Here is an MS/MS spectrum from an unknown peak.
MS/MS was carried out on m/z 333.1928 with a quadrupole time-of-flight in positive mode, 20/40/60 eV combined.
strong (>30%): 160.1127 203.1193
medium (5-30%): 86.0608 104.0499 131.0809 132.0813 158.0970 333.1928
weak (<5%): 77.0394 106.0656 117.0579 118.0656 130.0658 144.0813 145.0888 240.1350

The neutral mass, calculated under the [M+H]+ assumption, is 333.1928 - 1.0073 = 332.1855 Da.
There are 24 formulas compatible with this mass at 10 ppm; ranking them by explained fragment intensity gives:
C10H21FN10O2 +6.7 ppm, 97%
C17H24N4O3 +2.1 ppm, 96%
C11H25N8O2P +5.2 ppm, 95%
C14H25FN4O4 -1.4 ppm, 51%
C12H22F2N8O -8.9 ppm, 51%
Tied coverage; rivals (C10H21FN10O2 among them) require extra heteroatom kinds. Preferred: C17H24N4O3, +2.1 ppm, RDBE 8.
Annotated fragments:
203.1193 C12H15N2O+, loss of C5H10N2O2
160.1127 C11H14N+, loss of C6H11N3O3
158.0970 C11H12N+, loss of C6H13N3O3
132.0813 C9H10N+, loss of C8H15N3O3
131.0809 C5H11N2O2+, loss of C12H14N2O
118.0656 C8H8N+, loss of C9H17N3O3
104.0499 C7H6N+, loss of C10H19N3O3
86.0608 C4H8NO+, loss of C13H17N3O2
77.0394 C6H5+, loss of C11H20N4O3; phenyl
Structural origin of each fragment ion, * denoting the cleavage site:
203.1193 *C(=O)NC1CCCN(c2ccccc2)C1
160.1127 *C1CCCN(c2ccccc2)C1
158.0970 *C1CCCN(c2ccccc2)C1
131.0809 *N1CCOC(C(N)=O)C1
The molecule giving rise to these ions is NC(=O)C1CN(C(=O)NC2CCCN(c3ccccc3)C2)CCO1 (C17H24N4O3).
